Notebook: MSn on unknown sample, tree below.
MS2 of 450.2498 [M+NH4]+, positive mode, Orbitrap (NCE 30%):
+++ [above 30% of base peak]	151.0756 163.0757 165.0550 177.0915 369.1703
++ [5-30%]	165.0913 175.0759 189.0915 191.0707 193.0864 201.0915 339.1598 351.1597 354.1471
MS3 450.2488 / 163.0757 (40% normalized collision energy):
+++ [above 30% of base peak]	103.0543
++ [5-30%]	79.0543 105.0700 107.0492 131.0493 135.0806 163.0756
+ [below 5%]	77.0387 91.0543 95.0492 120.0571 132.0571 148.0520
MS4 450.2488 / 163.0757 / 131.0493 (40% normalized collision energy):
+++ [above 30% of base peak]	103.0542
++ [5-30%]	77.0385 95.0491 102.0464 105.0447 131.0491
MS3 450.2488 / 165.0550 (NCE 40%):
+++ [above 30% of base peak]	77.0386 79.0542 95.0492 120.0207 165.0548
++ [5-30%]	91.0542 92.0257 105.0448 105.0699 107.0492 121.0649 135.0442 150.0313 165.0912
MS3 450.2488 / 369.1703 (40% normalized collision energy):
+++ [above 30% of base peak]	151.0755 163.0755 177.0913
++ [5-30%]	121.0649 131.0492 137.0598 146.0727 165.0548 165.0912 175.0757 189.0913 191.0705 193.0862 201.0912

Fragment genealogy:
C24H36NO7+, minus C14H25NO5 gives C10H11O2+, minus CH4O gives C9H7O+
C24H36NO7+, minus C15H27NO4 gives C9H9O3+
C24H36NO7+, minus C2H11NO2 gives C22H25O5+
Q: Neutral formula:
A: C24H32O7
Q: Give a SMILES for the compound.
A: COc1ccc(CC(COC)C(COC)Cc2cc(OC)c3c(c2)OCO3)cc1OC
Q: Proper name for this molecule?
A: Niranthin
Q: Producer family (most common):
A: Phyllanthaceae
